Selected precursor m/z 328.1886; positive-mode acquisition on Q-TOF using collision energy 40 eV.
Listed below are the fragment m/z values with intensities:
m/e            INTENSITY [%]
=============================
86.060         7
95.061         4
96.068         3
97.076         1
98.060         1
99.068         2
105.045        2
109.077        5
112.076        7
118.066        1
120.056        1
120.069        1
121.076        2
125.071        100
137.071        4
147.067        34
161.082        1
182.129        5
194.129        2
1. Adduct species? [M+H]+
2. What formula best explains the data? C16H21N7O
3. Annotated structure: Cc1cc(C#N)nc(NCC2OCCN(C)C2c2ccnn2C)n1
